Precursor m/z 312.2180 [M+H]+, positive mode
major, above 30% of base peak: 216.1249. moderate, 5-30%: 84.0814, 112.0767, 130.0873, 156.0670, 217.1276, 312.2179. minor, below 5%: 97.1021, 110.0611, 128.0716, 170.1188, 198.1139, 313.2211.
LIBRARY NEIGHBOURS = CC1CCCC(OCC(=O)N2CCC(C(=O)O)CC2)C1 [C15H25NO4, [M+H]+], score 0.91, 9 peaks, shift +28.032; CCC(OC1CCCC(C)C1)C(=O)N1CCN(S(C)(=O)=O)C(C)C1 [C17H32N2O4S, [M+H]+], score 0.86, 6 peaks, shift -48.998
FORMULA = C17H29NO4
PRECURSOR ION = C17H30NO4+
DIAGNOSTIC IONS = 84.0814 = tetrahydropyridinium (piperidine type)
SMILES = CCC(OC1CCCC(C)C1)C(=O)N1CCC(C(=O)O)CC1
INSTRUMENT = Bruker timsTOF Pro 2
COLLISION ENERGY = 20/40/60 eV combined
CCS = 179.3
